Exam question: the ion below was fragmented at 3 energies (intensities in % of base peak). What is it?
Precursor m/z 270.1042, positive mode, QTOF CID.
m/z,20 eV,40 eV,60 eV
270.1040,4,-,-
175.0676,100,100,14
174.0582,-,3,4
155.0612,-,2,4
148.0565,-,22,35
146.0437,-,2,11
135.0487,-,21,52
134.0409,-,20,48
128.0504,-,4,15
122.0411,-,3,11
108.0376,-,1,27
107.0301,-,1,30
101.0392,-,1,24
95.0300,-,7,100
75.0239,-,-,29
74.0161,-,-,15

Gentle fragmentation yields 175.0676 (C10H8FN2+) as the main ion, while stronger fragmentation makes 95.0300 (C6H4F+) the main ion.
{"adduct": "[M+H]+", "fragments": "175.0676 C10H8FN2+; 95.0300 C6H4F+", "formula": "C15H12FN3O", "smiles": "O=c1ccccn1Cc1ccn(-c2cccc(F)c2)n1"}
